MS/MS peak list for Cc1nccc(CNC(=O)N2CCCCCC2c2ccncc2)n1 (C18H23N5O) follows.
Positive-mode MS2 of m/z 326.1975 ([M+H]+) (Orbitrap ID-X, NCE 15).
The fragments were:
326.1974:40[C18H24N5O+] 203.1179:13[C12H15N2O+] 177.1386:100[C11H17N2+] 150.0662:23[C7H8N3O+]
